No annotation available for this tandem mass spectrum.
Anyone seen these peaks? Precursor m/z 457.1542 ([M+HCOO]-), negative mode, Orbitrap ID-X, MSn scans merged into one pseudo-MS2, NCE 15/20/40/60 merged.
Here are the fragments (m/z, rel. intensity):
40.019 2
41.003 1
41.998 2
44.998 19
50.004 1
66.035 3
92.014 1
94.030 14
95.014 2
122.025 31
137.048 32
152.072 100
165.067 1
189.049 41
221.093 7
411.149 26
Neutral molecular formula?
C21H24N4O3S
What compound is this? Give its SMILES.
COc1cccc(NC(=O)NCCn2nc(-c3ccsc3)cc2C2CC2)c1OC
